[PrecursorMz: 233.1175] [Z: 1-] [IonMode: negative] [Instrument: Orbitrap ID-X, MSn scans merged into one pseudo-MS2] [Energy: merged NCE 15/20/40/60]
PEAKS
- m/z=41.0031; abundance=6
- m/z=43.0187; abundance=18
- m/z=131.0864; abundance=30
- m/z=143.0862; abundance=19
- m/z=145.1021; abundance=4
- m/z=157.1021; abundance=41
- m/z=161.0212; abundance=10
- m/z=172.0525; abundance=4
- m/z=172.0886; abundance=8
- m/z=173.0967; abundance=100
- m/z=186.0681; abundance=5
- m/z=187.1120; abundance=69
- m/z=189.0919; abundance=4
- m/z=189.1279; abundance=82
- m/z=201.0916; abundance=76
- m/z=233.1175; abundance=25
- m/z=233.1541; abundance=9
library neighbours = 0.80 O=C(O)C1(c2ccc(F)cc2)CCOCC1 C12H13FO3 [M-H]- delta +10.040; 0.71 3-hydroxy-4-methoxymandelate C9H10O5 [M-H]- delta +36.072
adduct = [M-H]-
formula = C14H18O3
fragments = 201.0916 C13H13O2-, 189.1279 C13H17O-, 173.0967 C12H13O-
rdbe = 6
smiles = Cc1ccc(C2(C(=O)O)CCOCC2)cc1C
